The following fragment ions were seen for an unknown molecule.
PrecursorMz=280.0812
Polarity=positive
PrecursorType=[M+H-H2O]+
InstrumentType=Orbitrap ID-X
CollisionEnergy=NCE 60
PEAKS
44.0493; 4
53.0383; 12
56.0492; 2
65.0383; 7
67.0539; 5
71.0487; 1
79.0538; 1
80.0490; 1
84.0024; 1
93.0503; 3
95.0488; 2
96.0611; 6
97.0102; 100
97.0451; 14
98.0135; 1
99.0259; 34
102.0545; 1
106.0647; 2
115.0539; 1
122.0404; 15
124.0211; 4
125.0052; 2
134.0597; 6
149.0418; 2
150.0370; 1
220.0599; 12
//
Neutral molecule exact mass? 297.0842
Precursor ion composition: C12H15BNO4S+
Key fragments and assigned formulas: 220.0599 C10H11BNO2S+, 122.0404 C5H5BNO2+, 99.0259 C5H7S+, 97.0451 C4H6BO2+, 97.0102 C5H5S+, 96.0611 C4H7BNO+, 65.0383 C5H5+, 53.0383 C4H5+
Give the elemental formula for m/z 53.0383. C4H5+
Losses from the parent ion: C2H4O2 (acetic acid) to 220.0599
Which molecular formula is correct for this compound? C12H16BNO5S
From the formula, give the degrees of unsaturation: 6
Which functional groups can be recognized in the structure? carboxylic acid, amide, thiophene
Structural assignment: O=C(O)CC1CCC(NC(=O)Cc2cccs2)B(O)O1
Q: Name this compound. Vaborbactam
